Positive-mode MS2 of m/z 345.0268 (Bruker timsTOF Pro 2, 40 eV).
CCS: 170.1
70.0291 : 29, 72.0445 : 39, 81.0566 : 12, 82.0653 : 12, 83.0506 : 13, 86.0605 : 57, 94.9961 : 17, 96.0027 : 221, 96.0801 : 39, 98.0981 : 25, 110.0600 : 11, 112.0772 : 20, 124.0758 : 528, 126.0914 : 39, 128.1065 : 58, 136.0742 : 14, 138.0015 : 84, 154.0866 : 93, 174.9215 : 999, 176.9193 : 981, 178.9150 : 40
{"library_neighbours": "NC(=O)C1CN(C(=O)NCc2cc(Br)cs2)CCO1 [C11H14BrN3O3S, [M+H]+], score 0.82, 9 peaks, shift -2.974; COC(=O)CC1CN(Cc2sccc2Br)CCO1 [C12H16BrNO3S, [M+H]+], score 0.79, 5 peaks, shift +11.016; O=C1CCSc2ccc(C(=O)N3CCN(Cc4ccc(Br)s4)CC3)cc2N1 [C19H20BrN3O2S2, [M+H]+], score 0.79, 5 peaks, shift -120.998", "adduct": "[M+H]+", "formula": "C13H17BrN2O2S", "smiles": "O=C(NCc1ccc(Br)s1)N1CCOCC1C1CC1"}
